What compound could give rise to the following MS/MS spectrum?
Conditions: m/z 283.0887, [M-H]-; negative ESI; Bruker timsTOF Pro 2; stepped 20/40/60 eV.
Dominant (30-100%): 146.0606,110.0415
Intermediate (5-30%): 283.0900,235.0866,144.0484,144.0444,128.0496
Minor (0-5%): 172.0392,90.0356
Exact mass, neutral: 284.0961. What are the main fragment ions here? 235.0866 C15H11N2O-, 172.0392 C10H6NO2-, 146.0606 C9H8NO-, 144.0444 C9H6NO-, 128.0496 C9H6N-, 110.0415 C6H5FN-. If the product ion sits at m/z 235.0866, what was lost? CHFO. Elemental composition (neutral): C16H13FN2O2. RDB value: 11. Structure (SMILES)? O=C1CC(C(=O)Nc2ccccc2F)c2ccccc2N1.
